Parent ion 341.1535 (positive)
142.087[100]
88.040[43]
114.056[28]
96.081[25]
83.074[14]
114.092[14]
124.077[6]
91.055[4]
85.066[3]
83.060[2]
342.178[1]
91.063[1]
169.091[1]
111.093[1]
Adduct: [M+H]+
Formula: C16H24N2O4S
Precursor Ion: C16H25N2O4S+
Fragments: 142.087 C7H12NO2+, 114.056 C5H8NO2+, 88.040 C3H6NO2+
Diagnostic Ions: 91.055 = benzyl/tropylium
Smiles: CCCc1ccccc1S(=O)(=O)NC1CCN(CC(=O)O)CC1
Instrument: Bruker timsTOF Pro 2
Collision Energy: 40 eV
Ccs: 179.1
